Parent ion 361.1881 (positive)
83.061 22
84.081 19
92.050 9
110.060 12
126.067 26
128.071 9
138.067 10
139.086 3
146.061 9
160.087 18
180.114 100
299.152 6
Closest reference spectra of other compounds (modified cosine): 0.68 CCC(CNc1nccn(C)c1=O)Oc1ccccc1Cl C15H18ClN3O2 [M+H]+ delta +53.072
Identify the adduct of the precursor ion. [M+H]+
Formula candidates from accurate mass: C16H29FN4S2 (-2.6 ppm), C18H24N4O4 (+3.0 ppm), C10H29ClN8O2S (-4.0 ppm), C18H32O3S2 (+4.3 ppm), C13H30F2N4OS2 (-5.8 ppm); 57 CHNOPSFCl formulas within 10 ppm
Which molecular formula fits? C18H24N4O4
MS2 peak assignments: 180.114 C9H14N3O+, 126.067 C5H8N3O+, 83.061 C4H7N2+
How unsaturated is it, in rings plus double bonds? 9
Molecular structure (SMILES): O=C1C(C)NC(C(=O)N2CCC(OCCO)CC2)=NN1c1ccccc1
Which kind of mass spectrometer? Bruker timsTOF Pro 2
CE: 40 eV
Collision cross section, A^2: 181.8
